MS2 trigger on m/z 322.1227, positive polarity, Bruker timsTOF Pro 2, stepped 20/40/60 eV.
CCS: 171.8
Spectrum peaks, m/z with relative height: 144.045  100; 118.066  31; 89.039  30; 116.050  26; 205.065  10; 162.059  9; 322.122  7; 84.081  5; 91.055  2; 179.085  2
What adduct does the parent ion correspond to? [M+H]+. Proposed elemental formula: C15H19N3O3S. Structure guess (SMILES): CS(=O)(=O)N1CCCC(NC(=O)c2cc3ccccc3[nH]2)C1. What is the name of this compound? N-(1-methanesulfonylpiperidin-3-yl)-1H-indole-2-carboxamide.
